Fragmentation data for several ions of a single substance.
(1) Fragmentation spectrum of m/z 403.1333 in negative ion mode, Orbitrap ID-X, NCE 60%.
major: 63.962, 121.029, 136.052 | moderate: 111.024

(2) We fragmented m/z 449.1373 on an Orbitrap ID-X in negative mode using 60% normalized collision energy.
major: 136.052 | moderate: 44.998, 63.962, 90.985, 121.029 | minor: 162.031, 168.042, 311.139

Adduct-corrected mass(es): 404.1406 from 403.1333 as [M-H]-, 404.1391 from 449.1373 as [M+HCOO]-.
{"formula": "C20H24N2O5S", "fragments": "from the [M+HCOO]- precursor, 136.052 C8H8O2-, 121.029 C7H5O2-, 90.985 C2H3O2S-, 63.962 O2S-", "smiles": "COc1ccc(CC(=O)Nc2cc(N3CCCS3(=O)=O)ccc2C)cc1OC"}
